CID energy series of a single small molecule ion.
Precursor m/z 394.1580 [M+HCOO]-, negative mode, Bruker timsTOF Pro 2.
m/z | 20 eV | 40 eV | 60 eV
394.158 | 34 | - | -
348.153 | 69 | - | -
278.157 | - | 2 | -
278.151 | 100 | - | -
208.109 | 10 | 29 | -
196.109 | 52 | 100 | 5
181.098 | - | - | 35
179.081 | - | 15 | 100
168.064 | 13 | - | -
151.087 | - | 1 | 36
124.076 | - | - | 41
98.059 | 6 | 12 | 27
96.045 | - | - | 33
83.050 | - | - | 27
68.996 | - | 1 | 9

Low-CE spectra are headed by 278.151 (C14H20N3O3-); high-CE spectra are headed by 179.081 (C7H10F3N2-).
{"fragments": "348.153 C15H21F3N3O3-, 278.151 C14H20N3O3-, 208.109 C10H14N3O2-, 196.109 C9H14N3O2-, 181.098 C9H13N2O2-, 179.081 C7H10F3N2-, 168.064 C6H9F3NO-, 151.087 C8H11N2O-", "formula": "C15H22F3N3O3", "smiles": "Cc1noc(C)c1CCCNC(=O)N1CCC(O)(C(F)(F)F)CC1"}
